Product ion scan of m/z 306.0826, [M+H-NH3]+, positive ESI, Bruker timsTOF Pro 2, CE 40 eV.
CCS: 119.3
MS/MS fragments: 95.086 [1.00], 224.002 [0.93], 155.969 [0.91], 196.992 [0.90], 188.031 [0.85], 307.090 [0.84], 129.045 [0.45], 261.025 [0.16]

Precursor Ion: C15H17ClN3S+
Fragments: 196.992 C8H6ClN2S+, 129.045 C8H5N2+, 95.086 C7H11+
Formula: C15H19ClN4S
Rdbe: 8
Smiles: C(C)(N)C1CCCN(c2ccc(-c3ccc(Cl)s3)nn2)C1
